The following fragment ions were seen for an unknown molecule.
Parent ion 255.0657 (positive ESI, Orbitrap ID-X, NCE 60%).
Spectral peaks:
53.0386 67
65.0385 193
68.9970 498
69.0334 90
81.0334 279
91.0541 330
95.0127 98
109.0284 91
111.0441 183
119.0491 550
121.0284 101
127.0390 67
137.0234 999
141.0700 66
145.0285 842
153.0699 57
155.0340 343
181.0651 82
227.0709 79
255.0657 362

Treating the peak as [M+H]+ leaves a neutral of 255.0657 - 1.0073 = 254.0584 Da.
There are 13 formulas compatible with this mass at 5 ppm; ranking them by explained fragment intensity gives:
C6H12FN4O4P +1.6 ppm, 100%
C15H10O4 +2.0 ppm, 100%
C12H11FO5 -2.5 ppm, 96%
C10H13F3O2S -1.6 ppm, 66%
C13H12F2OS +2.9 ppm, 62%
Parsimony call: C15H10O4 (+2.0 ppm, RDBE 11) beats C6H12FN4O4P, which covers the fragments equally but needs more heteroatom kinds.
MS2 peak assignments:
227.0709 C14H11O3+, loss of carbon monoxide (CO)
145.0285 C9H5O2+, loss of C6H6O2
119.0491 C8H7O+, loss of C7H4O3
65.0385 C5H5+, loss of C10H6O4
Which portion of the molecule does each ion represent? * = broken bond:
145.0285 *c1ccc2c(=O)cc(*)oc2c1
Pathway/superclass/class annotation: Shikimates and Phenylpropanoids / Flavonoids
What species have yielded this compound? Glycyrrhiza inflata, Vicia faba and 31 more
Confirmed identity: 7,4'-Dihydroxyflavone, C15H10O4, O=c1cc(-c2ccc(O)cc2)oc2cc(O)ccc12
